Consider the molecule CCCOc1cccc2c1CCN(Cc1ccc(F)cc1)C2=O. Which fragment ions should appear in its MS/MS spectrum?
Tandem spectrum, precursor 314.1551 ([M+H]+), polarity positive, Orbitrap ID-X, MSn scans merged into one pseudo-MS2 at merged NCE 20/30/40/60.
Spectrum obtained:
BIG PEAKS [above 30% of base peak]: 109.0446 [C7H6F+]; 314.1552 [C19H21FNO2+] | MID-SIZE PEAKS [5-30%]: 218.1176 [C13H16NO2+]; 83.0290; 57.0134; 161.0470 [C9H7NO2+] | SMALL PEAKS [below 5%]: 294.1490 [C19H20NO2+]; 63.0228 [C5H3+]
